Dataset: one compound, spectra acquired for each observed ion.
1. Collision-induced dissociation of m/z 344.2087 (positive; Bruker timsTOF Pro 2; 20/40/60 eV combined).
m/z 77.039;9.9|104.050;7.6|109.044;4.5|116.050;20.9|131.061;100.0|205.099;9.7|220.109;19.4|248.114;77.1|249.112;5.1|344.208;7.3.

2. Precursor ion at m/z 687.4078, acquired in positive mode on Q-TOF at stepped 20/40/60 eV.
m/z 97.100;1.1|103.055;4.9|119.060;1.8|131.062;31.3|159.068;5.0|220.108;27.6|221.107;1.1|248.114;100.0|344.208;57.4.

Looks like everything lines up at 343.2014 from 344.2087 as [M+H]+, 343.2003 from 687.4078 as [2M+H]+ neutral.
formula	C18H25N5O2
fragments	from the [2M+H]+ precursor, 344.208 C18H26N5O2+, 248.114 C11H14N5O2+, 159.068 C8H7N4+
smiles	CC(OC1CCCCCC1)C(=O)NCc1ccc(-c2nnn[nH]2)cc1
